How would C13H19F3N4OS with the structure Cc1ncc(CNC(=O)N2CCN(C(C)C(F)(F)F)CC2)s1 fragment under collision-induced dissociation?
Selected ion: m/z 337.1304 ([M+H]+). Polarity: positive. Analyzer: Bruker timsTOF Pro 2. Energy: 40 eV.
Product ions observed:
big peaks (above 30% of base peak): m/z 155.028
mid-size peaks (5-30%): m/z 112.022	113.030	140.069	183.111	209.091
small peaks (below 5%): m/z 100.022	167.080
